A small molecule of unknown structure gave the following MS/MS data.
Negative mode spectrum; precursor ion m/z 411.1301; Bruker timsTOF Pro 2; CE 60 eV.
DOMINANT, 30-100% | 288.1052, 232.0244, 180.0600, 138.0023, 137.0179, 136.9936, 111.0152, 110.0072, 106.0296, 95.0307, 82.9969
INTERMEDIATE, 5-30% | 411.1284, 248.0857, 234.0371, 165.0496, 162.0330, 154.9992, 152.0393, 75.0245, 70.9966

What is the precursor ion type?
[M-H]-
Molecular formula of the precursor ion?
C21H20FN4O2S-
Fragment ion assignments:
232.0244 C12H7FNOS-, 138.0023 C6H4NOS-, 137.0179 C6H5N2S-, 110.0072 C5H4NS-, 95.0307 C6H4F-
Label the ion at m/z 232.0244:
C12H7FNOS-
Q: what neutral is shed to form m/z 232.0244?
C9H13N3O
Chemical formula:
C21H21FN4O2S
DBE:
13
Structure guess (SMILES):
N(C(=O)c1cccc(F)c1)c1cc(C)c(C(=O)N2CCC(c3nccn3C)C2)s1
Compound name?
3-fluoro-N-{4-methyl-5-[3-(1-methyl-1H-imidazol-2-yl)pyrrolidine-1-carbonyl]thiophen-2-yl}benzamide
